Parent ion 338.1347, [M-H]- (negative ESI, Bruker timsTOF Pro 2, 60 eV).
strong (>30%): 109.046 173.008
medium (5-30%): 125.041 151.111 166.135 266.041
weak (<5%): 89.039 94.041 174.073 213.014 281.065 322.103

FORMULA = C16H22FN3O2S
SMILES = Cn1nc(CC(C)(C)C)cc1NS(=O)(=O)c1cc(C)cc(F)c1
